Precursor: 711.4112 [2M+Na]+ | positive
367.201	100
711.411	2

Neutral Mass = 344.2100
Formula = C20H28N2O3
Instrument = Bruker timsTOF Pro 2
Collision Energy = 20/40/60 eV combined
Ccs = 255.9
